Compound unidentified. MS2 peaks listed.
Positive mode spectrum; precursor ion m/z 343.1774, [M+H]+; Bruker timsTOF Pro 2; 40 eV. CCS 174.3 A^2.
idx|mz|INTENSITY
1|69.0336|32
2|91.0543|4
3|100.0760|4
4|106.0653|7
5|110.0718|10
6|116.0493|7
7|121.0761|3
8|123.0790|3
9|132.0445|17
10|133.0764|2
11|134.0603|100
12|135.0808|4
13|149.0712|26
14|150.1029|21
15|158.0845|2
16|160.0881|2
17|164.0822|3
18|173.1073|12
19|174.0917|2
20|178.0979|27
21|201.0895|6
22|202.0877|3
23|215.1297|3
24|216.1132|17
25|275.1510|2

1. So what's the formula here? C18H22N4O3
2. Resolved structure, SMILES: O=C(C1CC1)N(C)c1ccccc1-c1nc(C(C)(C)NC(C)=O)no1
